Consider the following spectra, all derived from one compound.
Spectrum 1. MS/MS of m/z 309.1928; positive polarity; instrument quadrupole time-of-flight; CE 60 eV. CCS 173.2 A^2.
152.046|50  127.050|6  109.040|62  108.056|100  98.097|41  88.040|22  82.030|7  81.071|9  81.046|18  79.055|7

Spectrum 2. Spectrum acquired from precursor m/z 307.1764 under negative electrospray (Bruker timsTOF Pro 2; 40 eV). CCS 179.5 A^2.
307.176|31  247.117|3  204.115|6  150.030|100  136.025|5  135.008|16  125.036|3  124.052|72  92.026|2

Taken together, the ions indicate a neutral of 308.1855 from 309.1928 as [M+H]+; 308.1837 from 307.1764 as [M-H]-.
Formula	C15H24N4O3
Fragments	from the [M+H]+ precursor, 152.046 C6H6N3O2+; 109.040 C5H5N2O+; 108.056 C5H6N3+; 98.097 C6H12N+; 81.046 C4H5N2+
Smiles	N(C(=O)N1CCCC(OCCC)CC1)c1ccnc(OC)n1
